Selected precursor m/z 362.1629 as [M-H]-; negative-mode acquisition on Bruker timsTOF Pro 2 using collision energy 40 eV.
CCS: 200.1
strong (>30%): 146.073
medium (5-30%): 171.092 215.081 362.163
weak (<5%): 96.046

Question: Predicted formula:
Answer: C20H21N5O2
Question: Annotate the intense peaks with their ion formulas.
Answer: 215.081 C12H11N2O2-; 171.092 C11H11N2-; 146.073 C8H8N3-
Question: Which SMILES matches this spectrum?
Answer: Cc1nn(C)c2ncc(C(=O)Nc3cccc(CN4CCCC4=O)c3)cc12
